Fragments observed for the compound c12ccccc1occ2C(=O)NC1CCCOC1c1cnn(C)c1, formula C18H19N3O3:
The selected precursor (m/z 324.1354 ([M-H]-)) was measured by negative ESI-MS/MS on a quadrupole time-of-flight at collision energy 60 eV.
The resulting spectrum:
mz[117.035]=100;
mz[197.045]=6;
mz[89.041]=4
CCS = 180.5
